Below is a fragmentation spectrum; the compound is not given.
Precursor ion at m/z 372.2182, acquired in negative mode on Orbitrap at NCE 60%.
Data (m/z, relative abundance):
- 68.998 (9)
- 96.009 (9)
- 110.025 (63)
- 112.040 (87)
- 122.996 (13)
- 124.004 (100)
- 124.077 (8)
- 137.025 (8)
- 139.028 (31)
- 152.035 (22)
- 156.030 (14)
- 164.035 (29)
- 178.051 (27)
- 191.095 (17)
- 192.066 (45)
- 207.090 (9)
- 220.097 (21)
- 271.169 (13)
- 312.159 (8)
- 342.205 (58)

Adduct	[M-H]-
Neutral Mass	373.2253
Precursor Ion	C22H30NO4-
Fragments	124.004 C5H2NO3-; 112.040 C5H6NO2-; 110.025 C5H4NO2-
Formula	C22H31NO4
Rdbe	8
Class	Organoheterocyclic compounds > Pyrrolidines
Groups	lactam; ketone; alcohol
Name	Equisetin
Smiles	CC=CC1C=CC2CC(C)CCC2C1(C)C(O)=C1C(=O)C(CO)N(C)C1=O
Reported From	Gibberella intricans, Gibberella gordonii, Equisetum arvense
